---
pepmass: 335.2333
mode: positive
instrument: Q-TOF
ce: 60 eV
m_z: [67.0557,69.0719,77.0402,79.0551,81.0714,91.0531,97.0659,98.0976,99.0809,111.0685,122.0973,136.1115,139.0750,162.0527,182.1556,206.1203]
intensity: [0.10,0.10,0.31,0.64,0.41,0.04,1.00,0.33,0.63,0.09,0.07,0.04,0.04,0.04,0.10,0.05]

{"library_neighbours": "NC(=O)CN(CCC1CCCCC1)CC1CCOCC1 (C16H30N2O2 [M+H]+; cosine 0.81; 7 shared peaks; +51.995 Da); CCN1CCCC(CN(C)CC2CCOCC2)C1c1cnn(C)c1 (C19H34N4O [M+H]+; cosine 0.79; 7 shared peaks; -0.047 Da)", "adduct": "[M+H]+", "neutral_mass": "334.2256", "formula": "C19H30N2O3", "fragments": "99.0809 C6H11O+, 98.0976 C6H12N+, 97.0659 C6H9O+, 81.0714 C6H9+, 79.0551 C6H7+, 77.0402 C6H5+, 69.0719 C5H9+, 67.0557 C5H7+", "diagnostic_ions": "77.0402 = phenyl", "smiles": "COc1cc(NC2CCN(CC3CCOCC3)CC2)cc(OC)c1"}
